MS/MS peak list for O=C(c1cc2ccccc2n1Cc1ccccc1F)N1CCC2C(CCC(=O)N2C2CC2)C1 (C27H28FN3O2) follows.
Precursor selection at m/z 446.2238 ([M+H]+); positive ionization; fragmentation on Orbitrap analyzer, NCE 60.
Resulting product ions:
mz,intensity,formula
109.044,100,C7H6F+
252.082,62,C16H11FNO+
234.071,47,C16H9FN+
251.074,24,C16H10FNO+
232.076,23,C16H10NO+
235.079,21,C16H10FN+
193.097,16,C10H13N2O2+
96.080,14,C6H10N+
197.076,13,
224.087,10,C15H11FN+
123.024,8,
204.081,8,C15H10N+
82.065,6,C5H8N+
55.018,5,C3H3O+
56.049,5,C3H6N+
166.086,4,C9H12NO2+
110.060,4,C6H8NO+
139.086,3,
174.055,3,C10H8NO2+
83.029,3,
